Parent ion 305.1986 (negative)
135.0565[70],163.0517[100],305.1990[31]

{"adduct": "[M-H]-", "candidate_formulas": "C16H26N4O2 (+1.0 ppm), C16H34OS2 (+2.5 ppm), C15H31ClN2O2 (-5.0 ppm); 12 CHNOPSFCl formulas within 10 ppm", "formula": "C16H26N4O2", "fragments": "163.0517 C8H7N2O2-, 135.0565 C7H7N2O-", "groups": "amide; tertiary amine; piperazine; pyrimidine", "smiles": "Cc1nc(C)c(CC(=O)N2CCN(CC(C)C)CC2)c(=O)[nH]1", "instrument": "Bruker timsTOF Pro 2", "collision_energy": "stepped 20/40/60 eV", "ccs": "178.5"}
